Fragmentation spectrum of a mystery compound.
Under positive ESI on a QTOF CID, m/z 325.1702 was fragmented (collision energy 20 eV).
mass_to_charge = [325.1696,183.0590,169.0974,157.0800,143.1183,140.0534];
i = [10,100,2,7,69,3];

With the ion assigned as [M+H]+, the free molecule has mass 325.1702 - 1.0073 = 324.1629.
With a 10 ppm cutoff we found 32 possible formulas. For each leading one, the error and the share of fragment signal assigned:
C12H25FN4O3S -0.7 ppm, 45%
C13H29N2O3PS -2.2 ppm, 45%
C15H24N4O2S +2.9 ppm, 100%
C14H26ClFN2O3 +4.1 ppm, 93%
C13H26FN2O4P +4.6 ppm, 95%
Fragment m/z 140.0534 (C7H10NS+) is derivable from C15H24N4O2S only; C13H26FN2O4P lacks the atoms for it.
Formula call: C15H24N4O2S | +2.9 ppm | RDBE 6
Sub-formulas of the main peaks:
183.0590 C8H11N2OS+, loss of C7H14N2O
157.0800 C7H13N2S+, loss of C8H12N2O2
143.1183 C7H15N2O+, loss of C8H10N2OS
140.0534 C7H10NS+, loss of C8H15N3O2
Fragmentation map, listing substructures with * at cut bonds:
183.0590 *C(=O)NCC(C)c1nc(C)cs1
157.0800 *NCC(C)c1nc(C)cs1
143.1183 *NC1CCN(C(C)C)C1=O
140.0534 *CC(C)c1nc(C)cs1
The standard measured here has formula C15H24N4O2S and structure Cc1csc(C(C)CNC(=O)NC2CCN(C(C)C)C2=O)n1.
